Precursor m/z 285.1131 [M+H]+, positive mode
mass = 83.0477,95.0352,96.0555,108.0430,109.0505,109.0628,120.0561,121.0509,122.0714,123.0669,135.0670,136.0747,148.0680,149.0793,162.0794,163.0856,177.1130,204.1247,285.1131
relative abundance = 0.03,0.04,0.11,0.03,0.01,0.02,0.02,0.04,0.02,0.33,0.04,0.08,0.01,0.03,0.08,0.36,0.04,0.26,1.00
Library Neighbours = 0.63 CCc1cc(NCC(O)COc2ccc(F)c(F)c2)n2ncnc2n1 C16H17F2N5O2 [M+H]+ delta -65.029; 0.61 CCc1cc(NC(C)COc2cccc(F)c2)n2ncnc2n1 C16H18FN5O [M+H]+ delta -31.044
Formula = C10H16N6O2S
Fragments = 204.1247 C10H14N5+, 135.0670 C6H7N4+, 121.0509 C5H5N4+
Rdbe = 6
Smiles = CCc1cc(NCC(C)S(N)(=O)=O)n2ncnc2n1
Name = 1-({5-ethyl-[1,2,4]triazolo[1,5-a]pyrimidin-7-yl}amino)propane-2-sulfonamide
Instrument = Bruker timsTOF Pro 2
Collision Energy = 20/40/60 eV combined
Ccs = 161.3
